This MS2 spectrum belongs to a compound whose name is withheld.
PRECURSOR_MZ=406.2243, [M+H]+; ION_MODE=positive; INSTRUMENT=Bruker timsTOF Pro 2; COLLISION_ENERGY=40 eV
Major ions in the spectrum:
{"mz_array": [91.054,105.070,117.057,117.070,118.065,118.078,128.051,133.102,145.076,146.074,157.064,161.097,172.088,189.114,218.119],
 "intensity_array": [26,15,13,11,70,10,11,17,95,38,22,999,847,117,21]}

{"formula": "C23H27N5O2", "smiles": "CC(NC(=O)CNC(=O)c1ccc(C(C)(C)C)cc1)c1ccc(-n2cncn2)cc1"}
